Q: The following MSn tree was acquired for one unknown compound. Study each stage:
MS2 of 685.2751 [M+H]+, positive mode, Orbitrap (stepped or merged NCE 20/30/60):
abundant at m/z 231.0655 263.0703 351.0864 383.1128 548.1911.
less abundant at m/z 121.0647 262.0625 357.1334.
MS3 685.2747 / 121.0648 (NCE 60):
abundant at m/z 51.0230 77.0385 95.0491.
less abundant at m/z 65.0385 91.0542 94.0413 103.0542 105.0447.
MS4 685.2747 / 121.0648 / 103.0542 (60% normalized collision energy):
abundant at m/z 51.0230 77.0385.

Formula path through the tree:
C38H41N2O10+, minus C30H32N2O9 gives C8H9O+, minus H2O gives C8H7+
Q: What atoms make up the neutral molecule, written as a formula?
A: C38H40N2O10
Q: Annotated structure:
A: COc1cc(C2c3c(cc(OC)c(O)c3OC)C=C(C(=O)NCCc3ccc(O)cc3)C2C(=O)NCCc2ccc(O)cc2)cc(OC)c1O
Q: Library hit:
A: C38H40N2O10
Q: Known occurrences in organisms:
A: Monascus pilosus, Litsea hypophaea
